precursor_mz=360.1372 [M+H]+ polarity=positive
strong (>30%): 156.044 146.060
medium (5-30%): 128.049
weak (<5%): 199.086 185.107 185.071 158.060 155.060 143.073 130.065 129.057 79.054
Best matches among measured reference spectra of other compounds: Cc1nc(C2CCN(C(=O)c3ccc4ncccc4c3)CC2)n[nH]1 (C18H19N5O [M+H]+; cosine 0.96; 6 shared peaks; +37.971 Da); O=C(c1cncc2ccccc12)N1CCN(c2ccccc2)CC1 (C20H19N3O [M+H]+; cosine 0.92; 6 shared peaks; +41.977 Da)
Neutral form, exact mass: 359.1304
Empirical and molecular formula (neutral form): C18H21N3O3S
Which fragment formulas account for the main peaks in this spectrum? 130.065 C9H8N+; 129.057 C9H7N+; 128.049 C9H6N+
Loss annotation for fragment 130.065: C9H14N2O3S
List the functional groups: amide; benzene ring; pyridine; morpholine
SMILES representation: N=S1(=O)CCC2(CC1)CN(C(=O)c1ccc3ccncc3c1)CCO2
Which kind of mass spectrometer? Orbitrap ID-X
CE: 60% (normalized)
